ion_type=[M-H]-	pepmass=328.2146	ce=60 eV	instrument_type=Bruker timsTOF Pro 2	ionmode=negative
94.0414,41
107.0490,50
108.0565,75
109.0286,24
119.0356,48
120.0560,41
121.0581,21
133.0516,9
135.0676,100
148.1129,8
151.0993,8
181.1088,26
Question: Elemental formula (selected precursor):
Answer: C18H26N5O-
Question: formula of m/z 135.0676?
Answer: C6H7N4-
Question: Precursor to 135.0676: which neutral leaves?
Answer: C12H19NO
Question: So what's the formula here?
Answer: C18H27N5O
Question: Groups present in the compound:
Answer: tertiary amine; pyridine
Question: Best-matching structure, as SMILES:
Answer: c1n[nH]c(C2CCOC2CN(C)Cc2ccc(C(C)C)nc2C)n1
